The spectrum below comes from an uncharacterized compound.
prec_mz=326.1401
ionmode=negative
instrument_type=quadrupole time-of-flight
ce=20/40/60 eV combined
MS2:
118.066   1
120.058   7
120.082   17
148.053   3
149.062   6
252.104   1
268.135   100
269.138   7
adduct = [M-H]-
neutral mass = 327.1471
precursor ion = C19H20NO4-
fragments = 268.135 C17H18NO2-, 149.062 C9H9O2-, 120.082 C8H10N-, 120.058 C8H8O-
formula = C19H21NO4
rdbe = 10
groups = carboxylic acid; amide; benzene ring
smiles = Cc1ccc(N(C)C(=O)c2cc(C)c(OCC(=O)O)c(C)c2)cc1
